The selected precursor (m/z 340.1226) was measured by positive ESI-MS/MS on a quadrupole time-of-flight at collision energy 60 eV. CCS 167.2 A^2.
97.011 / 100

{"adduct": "[M+H]+", "neutral_mass": "339.1154", "formula": "C17H17N5OS", "smiles": "CN(Cc1ccsc1)Cc1nnc2n(C)c(=O)c3ccccc3n12"}
